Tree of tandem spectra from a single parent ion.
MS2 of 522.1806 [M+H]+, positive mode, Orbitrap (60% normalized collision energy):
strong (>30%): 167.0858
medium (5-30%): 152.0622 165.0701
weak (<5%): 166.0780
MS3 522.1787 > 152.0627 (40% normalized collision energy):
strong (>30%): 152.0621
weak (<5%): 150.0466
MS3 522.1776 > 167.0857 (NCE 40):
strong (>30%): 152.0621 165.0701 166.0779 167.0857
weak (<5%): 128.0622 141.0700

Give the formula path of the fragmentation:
C28H29ClN3O5+ -(C15H18ClN3O5)-> C13H11+
Formula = C28H28ClN3O5
Smiles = O=C(COCC(=O)N1CCN(C(c2ccccc2)c2ccccc2)CC1)Nc1ccc(Cl)cc1C(=O)O
